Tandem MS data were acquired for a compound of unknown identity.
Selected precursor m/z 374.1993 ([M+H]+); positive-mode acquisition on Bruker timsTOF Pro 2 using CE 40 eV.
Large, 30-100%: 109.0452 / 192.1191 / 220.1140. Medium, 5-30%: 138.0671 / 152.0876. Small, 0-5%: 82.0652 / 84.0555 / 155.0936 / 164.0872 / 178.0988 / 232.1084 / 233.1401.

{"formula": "C19H24FN5O2", "smiles": "NC(=O)CCn1ccc(NC(=O)C2CCCN(Cc3cccc(F)c3)C2)n1"}
